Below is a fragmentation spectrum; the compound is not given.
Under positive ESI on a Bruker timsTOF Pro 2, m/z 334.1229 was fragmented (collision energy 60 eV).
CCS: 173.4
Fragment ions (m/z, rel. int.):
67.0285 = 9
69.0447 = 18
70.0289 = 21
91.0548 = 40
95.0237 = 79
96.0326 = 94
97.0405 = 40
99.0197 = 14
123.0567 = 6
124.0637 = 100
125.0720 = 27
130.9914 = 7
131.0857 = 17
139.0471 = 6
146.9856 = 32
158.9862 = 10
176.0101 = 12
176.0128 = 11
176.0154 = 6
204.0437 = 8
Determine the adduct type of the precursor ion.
[M+H]+
Provide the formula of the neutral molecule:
C16H19N3O3S
Structure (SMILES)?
O=S(=O)(NC1CCCc2ccccc21)c1cnn2c1OCCC2
